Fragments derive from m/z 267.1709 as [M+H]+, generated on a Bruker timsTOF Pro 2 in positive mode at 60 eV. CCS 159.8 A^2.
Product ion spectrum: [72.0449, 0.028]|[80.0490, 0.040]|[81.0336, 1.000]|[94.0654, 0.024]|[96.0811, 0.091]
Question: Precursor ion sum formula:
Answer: C14H23N2O3+
Question: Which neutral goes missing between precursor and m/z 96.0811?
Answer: C8H13NO3
Question: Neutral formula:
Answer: C14H22N2O3
Question: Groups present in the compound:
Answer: amide; alcohol; tertiary amine; piperidine; furan
Question: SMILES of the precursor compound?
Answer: CN(C)C(=O)CC1(O)CCCN(Cc2ccco2)C1
